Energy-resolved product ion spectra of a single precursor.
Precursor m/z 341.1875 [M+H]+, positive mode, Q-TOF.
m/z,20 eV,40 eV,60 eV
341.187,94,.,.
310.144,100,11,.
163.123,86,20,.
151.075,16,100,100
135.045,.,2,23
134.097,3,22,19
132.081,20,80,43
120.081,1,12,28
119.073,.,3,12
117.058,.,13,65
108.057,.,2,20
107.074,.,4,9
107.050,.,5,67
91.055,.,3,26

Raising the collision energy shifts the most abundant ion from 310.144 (C19H20NO3+) to 151.075 (C9H11O2+).
fragments: 310.144 C19H20NO3+, 163.123 C10H15N2+, 151.075 C9H11O2+, 135.045 C8H7O2+, 134.097 C9H12N+, 132.081 C9H10N+, 120.081 C8H10N+, 119.073 C8H9N+
formula: C20H24N2O3
smiles: COc1ccc(CC(=O)N2CCN(C)Cc3ccccc32)cc1OC
name: 2-(3,4-dimethoxyphenyl)-1-(4-methyl-2,3,4,5-tetrahydro-1H-1,4-benzodiazepin-1-yl)ethan-1-one
